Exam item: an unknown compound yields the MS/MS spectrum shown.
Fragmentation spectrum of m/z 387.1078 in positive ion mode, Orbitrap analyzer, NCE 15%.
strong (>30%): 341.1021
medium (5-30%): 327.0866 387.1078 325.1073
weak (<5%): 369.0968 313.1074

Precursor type [M+H]+; M(neutral) = 387.1078 - 1.0073 = 386.1005 Da.
Accurate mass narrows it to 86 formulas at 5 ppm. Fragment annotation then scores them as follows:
C15H15N8O3P +0.1 ppm, 100%
C16H14F4N4O3 +0.8 ppm, 100%
C20H18O8 +0.9 ppm, 100%
C12H19F5O8 +1.3 ppm, 100%
Coverage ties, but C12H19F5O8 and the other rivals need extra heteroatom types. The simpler C20H18O8 is right (+0.9 ppm; RDBE 12).
Product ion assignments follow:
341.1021 C19H17O6+, loss of formic acid (or H2O + CO) (CH2O2)
327.0866 C18H15O6+, loss of C2H4O2
325.1073 C19H17O5+, loss of CH2O3
Fragment-to-structure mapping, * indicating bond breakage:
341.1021 *C(=CC(=O)CC(*)OC)c1cc(O)c(-c2ccc(O)cc2)c(O)c1OC
Chemical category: Biphenyls and derivatives
What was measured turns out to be COc1c(C2=CC(=O)CC(OC)C(=O)O2)cc(O)c(-c2ccc(O)cc2)c1O, i.e. C20H18O8.
Stereoisomers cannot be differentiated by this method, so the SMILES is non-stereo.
